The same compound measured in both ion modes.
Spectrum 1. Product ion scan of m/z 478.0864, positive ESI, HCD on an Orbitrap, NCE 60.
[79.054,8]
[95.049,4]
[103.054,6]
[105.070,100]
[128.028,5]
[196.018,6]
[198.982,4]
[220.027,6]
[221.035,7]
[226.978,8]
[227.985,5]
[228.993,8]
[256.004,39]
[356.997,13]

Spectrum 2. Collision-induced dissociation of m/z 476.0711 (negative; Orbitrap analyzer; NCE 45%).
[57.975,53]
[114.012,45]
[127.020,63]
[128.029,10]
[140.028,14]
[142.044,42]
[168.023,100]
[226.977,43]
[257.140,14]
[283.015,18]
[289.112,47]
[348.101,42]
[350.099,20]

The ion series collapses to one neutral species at 477.0791 from 478.0864 as [M+H]+; 477.0784 from 476.0711 as [M-H]-.
1. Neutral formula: C21H21Cl2N5O2S
2. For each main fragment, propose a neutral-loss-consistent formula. from the [M+H]+ precursor, 356.997 C13H11Cl2N4O2S+, 196.018 C7H6N3O2S+, 105.070 C8H9+, 103.054 C8H7+, 79.054 C6H7+
3. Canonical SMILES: CC(NC(=O)CSc1nnc(CC(=O)Nc2ccc(Cl)c(Cl)c2)n1C)c1ccccc1
